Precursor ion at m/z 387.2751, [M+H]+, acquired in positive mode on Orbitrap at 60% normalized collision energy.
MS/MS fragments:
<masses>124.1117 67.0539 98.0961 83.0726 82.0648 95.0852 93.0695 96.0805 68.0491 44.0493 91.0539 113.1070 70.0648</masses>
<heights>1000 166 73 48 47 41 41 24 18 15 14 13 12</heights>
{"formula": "C22H34N4O2", "smiles": "COc1cccc(CCNC(=O)N2CCN(C3CC4CCC(C3)N4C)CC2)c1", "name": "N-[2-(3-methoxyphenyl)ethyl]-4-{8-methyl-8-azabicyclo[3.2.1]octan-3-yl}piperazine-1-carboxamide"}
